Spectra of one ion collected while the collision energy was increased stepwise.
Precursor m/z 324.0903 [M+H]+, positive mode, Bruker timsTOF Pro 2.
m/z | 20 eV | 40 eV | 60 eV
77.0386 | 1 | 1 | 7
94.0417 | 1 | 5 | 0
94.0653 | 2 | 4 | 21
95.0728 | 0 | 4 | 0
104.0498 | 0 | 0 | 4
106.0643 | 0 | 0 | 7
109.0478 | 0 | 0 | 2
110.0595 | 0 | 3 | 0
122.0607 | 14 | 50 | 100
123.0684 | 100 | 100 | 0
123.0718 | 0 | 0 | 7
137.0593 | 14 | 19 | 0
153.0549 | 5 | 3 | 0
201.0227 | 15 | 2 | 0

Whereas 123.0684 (C7H9NO+) is the most intense fragment under gentle conditions, 122.0607 (C7H8NO+) prevails under harsh ones.
fragments: 201.0227 C8H9O4S+; 137.0593 C8H9O2+; 123.0684 C7H9NO+; 122.0607 C7H8NO+; 94.0653 C6H8N+
formula: C15H17NO5S
smiles: COc1ccc(S(=O)(=O)Nc2ccc(C)c(O)c2)cc1OC
